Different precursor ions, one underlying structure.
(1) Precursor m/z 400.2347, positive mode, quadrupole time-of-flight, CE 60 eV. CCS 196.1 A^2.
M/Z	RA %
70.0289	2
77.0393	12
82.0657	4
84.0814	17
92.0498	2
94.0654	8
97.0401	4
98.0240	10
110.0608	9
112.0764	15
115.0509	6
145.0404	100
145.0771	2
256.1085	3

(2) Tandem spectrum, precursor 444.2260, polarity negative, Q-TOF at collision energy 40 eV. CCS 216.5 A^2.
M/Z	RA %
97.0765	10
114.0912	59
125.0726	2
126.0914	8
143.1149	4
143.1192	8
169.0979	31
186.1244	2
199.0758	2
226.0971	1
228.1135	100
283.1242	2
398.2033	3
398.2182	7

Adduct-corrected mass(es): 399.2274 from 400.2347 as [M+H]+, 399.2278 from 444.2260 as [M+HCOO]-.
Composition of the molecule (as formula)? C21H29N5O3
Annotated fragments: from the [M+HCOO]- precursor, 228.1135 C13H14N3O-; 169.0979 C8H13N2O2-; 143.1192 C7H15N2O-; 114.0912 C6H12NO-; 97.0765 C5H9N2-
Output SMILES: CCC(C)NC(=O)CCNC(=O)N1CCC(c2nc(-c3ccccc3)no2)CC1
